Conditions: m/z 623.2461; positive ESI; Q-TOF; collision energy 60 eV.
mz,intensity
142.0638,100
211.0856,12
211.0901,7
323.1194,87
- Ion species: [2M+Na]+
- Based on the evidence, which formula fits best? C14H18F2N2O3
- Looking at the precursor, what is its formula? C28H36F4N4NaO6+
- Exercise: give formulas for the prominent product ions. 211.0856 C8H13FN2NaO2+; 142.0638 C5H10FNNaO+
- Identify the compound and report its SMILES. O=C(NCCOc1ccccc1F)N1CC(F)CC1CO
